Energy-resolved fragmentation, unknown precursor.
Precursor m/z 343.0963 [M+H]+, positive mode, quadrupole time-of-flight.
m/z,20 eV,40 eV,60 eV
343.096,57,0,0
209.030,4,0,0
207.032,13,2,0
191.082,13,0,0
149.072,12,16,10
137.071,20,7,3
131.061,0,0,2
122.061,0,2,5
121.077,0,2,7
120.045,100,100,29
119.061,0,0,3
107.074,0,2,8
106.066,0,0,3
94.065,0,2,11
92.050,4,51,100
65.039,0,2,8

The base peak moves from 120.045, C7H6NO+, at the lowest energy to 92.050, C6H6N+, at the highest.
{"formula": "C17H15ClN4O2", "smiles": "Cc1ccc(C(=O)NCCc2nc(-c3ccc(Cl)cc3)no2)cn1", "name": "N-{2-[3-(4-chlorophenyl)-1,2,4-oxadiazol-5-yl]ethyl}-6-methylpyridine-3-carboxamide"}
